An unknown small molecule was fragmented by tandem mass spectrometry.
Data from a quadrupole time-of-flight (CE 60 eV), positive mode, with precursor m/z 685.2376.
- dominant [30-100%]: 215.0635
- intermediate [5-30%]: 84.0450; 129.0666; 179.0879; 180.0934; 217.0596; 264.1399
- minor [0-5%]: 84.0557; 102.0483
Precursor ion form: [2M+H]+
Monoisotopic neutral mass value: 342.1135
Molecular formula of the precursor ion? C38H39Cl2N4O4+
Main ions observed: 264.1399 C18H18NO+; 215.0635 C14H12Cl+; 180.0934 C14H12+; 129.0666 C5H9N2O2+; 84.0450 C4H6NO+
m/z 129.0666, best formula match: C5H9N2O2+
Predicted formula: C19H19ClN2O2
Sum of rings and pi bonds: 11
Functional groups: amide, lactam, benzene ring, aryl chloride
Any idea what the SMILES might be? O=C1CCC(C(=O)NC(Cc2ccc(Cl)cc2)c2ccccc2)N1
Name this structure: N-[2-(4-chlorophenyl)-1-phenylethyl]-5-oxopyrrolidine-2-carboxamide
